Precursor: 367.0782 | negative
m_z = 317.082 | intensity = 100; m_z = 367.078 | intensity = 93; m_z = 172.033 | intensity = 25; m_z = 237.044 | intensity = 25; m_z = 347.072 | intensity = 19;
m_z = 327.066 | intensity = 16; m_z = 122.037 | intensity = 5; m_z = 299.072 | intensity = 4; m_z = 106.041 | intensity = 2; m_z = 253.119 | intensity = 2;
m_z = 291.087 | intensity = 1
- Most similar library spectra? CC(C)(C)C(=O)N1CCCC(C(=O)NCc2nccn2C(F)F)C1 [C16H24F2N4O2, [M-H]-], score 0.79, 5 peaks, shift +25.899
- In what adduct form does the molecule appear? [M-H]-
- What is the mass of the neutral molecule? 368.0852
- Determine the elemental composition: C16H15ClF2N4O2
- Annotation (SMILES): O=C(NCc1nccn1C(F)F)c1cc(N2CCCC2=O)ccc1Cl
- Which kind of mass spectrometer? Bruker timsTOF Pro 2
- Energy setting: 20 eV
- Collision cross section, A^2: 185.4
